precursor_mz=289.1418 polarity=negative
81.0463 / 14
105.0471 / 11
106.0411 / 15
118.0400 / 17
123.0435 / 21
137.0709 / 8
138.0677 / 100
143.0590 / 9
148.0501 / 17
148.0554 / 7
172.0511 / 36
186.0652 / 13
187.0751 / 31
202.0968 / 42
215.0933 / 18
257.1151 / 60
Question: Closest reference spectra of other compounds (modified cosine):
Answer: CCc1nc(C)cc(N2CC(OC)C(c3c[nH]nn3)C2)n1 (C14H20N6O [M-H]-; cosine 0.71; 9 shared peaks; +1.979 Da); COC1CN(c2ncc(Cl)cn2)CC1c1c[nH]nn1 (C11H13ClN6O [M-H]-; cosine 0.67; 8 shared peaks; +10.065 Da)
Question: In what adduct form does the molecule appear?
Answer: [M-H]-
Question: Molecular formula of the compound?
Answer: C13H18N6O2
Question: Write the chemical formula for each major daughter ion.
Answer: 257.1151 C12H13N6O-; 202.0968 C11H12N3O-; 187.0751 C8H7N6-; 148.0501 C7H6N3O-; 138.0677 C6H8N3O-; 118.0400 C6H4N3-; 106.0411 C5H4N3-; 81.0463 C4H5N2-
Question: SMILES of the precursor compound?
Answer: COc1nc(C)cc(N2CC(OC)C(c3c[nH]nn3)C2)n1
Question: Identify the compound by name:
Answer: 2-methoxy-4-[(3S,4S)-3-methoxy-4-(1H-1,2,3-triazol-4-yl)pyrrolidin-1-yl]-6-methylpyrimidine
Question: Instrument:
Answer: Bruker timsTOF Pro 2
Question: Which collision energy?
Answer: 40 eV
Question: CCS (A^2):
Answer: 176.7
